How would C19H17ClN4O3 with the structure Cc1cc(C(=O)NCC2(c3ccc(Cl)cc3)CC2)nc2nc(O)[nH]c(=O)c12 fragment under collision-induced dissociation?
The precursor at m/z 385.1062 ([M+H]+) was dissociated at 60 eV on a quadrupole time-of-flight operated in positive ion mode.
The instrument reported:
101.0393:24[C8H5+] 102.0465:38[C8H6+] 115.0547:29[C9H7+] 125.0156:79[C7H6Cl+] 128.0628:23[C10H8+] 129.0704:65[C10H9+] 130.0779:74[C10H10+] 133.0398:33 137.0159:100[C8H6Cl+] 176.0462:27[C8H6N3O2+] 186.0303:60[C9H4N3O2+] 204.0409:93[C9H6N3O3+]
